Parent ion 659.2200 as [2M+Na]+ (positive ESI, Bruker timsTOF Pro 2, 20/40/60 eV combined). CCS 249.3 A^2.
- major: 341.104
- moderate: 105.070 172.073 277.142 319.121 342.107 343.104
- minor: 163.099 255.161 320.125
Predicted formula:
C15H18N4O2S
Assign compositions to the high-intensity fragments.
341.104 C15H18N4NaO2S+, 105.070 C8H9+
Name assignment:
N-[4-cyano-1-(propan-2-yl)-1H-pyrazol-3-yl]-1-(2-methylphenyl)methanesulfonamide
Resolved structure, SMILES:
Cc1ccccc1CS(=O)(=O)Nc1nn(C(C)C)cc1C#N
